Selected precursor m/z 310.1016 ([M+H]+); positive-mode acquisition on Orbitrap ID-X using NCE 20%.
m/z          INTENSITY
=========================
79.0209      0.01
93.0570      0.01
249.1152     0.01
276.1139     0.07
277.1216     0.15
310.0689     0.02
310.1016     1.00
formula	C17H15N3OS
smiles	COc1cccc(-c2ccc(SCc3ccncc3)nn2)c1
